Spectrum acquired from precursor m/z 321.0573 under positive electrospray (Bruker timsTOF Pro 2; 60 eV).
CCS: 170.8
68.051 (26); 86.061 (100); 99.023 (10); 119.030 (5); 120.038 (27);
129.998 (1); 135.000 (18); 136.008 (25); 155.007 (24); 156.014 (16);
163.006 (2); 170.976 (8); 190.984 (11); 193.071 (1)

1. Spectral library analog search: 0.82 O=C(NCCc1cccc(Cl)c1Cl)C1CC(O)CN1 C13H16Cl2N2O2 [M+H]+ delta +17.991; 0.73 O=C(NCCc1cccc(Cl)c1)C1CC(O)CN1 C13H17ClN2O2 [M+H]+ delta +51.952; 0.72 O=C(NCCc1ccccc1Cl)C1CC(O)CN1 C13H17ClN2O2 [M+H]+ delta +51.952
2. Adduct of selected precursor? [M+H]+
3. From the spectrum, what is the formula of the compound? C13H15Cl2FN2O2
4. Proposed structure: CC(NC(=O)C1CC(O)CN1)c1c(Cl)ccc(F)c1Cl
